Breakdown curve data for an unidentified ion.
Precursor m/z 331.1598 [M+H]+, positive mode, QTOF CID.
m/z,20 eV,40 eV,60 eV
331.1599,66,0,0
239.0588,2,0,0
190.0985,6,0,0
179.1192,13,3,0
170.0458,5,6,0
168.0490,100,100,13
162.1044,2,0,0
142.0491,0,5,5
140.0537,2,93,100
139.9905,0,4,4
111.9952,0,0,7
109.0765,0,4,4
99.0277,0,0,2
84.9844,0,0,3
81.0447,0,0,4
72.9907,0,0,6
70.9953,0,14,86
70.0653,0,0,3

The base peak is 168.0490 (C8H10NOS+) when the collision energy is low and 140.0537 (C7H10NS+) when it is high.
Q: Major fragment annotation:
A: 168.0490 C8H10NOS+; 140.0537 C7H10NS+
Q: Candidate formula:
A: C17H22N4OS
Q: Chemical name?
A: 1-(4-methyl-2-propyl-1,3-thiazole-5-carbonyl)-4-(pyridin-2-yl)piperazine
Q: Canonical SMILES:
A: N1(c2ccccn2)CCN(C(=O)c2sc(CCC)nc2C)CC1
